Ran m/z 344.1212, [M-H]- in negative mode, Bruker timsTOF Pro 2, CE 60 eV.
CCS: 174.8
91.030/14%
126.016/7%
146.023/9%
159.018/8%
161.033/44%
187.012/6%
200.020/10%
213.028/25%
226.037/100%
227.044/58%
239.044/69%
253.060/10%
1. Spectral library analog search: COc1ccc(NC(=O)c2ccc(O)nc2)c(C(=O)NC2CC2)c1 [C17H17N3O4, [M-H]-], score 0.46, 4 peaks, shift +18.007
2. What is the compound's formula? C15H18F3N3O3
3. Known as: methyl 2-{[2-(methylcarbamoyl)cyclopentyl]amino}-6-(trifluoromethyl)pyridine-3-carboxylate
4. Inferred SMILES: CNC(=O)C1CCCC1Nc1nc(C(F)(F)F)ccc1C(=O)OC
